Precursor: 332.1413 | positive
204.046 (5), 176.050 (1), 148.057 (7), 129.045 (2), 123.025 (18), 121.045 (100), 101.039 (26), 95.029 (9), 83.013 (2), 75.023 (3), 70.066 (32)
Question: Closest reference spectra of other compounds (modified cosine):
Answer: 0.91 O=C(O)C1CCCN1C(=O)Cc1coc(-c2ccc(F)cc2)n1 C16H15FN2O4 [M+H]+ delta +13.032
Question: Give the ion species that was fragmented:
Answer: [M+H]+
Question: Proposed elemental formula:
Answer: C17H18FN3O3
Question: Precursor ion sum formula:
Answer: C17H19FN3O3+
Question: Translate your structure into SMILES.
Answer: CNC(=O)C1CCCN1C(=O)Cc1coc(-c2ccc(F)cc2)n1
Question: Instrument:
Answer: Bruker timsTOF Pro 2
Question: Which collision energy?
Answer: 60 eV
Question: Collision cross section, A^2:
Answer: 172.6
